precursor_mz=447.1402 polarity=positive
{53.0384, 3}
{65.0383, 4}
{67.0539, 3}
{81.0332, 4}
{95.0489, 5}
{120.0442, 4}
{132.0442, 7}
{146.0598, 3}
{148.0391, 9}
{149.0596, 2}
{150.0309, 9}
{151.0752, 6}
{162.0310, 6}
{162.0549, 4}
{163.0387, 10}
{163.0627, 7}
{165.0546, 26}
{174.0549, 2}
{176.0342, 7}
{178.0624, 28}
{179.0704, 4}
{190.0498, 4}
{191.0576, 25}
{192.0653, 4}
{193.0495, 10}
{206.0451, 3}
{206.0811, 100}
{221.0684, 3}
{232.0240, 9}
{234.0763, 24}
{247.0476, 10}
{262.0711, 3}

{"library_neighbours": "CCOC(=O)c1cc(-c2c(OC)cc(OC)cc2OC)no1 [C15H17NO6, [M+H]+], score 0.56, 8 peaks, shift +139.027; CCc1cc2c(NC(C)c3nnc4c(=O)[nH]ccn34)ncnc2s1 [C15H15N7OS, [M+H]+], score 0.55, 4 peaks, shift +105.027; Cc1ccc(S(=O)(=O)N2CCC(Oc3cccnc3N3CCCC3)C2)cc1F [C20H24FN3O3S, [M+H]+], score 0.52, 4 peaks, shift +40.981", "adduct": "[M+H]+", "formula": "C21H22N2O9", "precursor_ion": "C21H23N2O9+", "name": "trichodermamide C", "smiles": "COc1ccc2cc(N(C)C(=O)C3=NOC4C(O)C=CC(O)C4(O)C3)c(=O)oc2c1OC", "main_genus": "Penicillium", "instrument": "Orbitrap ID-X", "collision_energy": "NCE 60%"}
